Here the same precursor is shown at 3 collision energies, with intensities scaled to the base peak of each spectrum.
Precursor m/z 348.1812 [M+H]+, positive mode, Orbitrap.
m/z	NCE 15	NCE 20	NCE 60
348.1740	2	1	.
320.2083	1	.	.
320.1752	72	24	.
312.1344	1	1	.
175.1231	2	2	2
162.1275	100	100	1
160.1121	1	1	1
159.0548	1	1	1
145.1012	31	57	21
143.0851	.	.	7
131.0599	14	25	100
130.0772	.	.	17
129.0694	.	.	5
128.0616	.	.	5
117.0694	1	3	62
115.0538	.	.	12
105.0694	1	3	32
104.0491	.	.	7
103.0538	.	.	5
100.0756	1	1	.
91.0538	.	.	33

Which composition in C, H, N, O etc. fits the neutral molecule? C20H21N5O
Give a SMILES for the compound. CCC1c2ccccc2CCN1C(=O)Cc1ccc(-n2cnnn2)cc1
